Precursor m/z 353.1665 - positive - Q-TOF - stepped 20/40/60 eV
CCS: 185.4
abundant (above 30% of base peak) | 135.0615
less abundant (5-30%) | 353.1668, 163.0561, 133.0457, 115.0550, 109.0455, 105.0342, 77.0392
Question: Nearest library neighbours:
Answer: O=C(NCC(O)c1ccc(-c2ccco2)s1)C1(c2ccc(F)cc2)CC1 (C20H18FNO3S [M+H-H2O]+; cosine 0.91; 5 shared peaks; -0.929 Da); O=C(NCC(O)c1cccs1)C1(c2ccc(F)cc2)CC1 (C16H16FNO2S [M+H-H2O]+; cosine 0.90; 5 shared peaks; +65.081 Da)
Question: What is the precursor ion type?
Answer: [M+H]+
Question: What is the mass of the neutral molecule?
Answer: 352.1587
Question: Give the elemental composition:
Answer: C21H21FN2O2
Question: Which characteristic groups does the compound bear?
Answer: amide; benzene ring; piperazine; aryl fluoride
Question: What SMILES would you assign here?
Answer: O=C(c1ccccc1)N1CCN(C(=O)C2(c3ccc(F)cc3)CC2)CC1
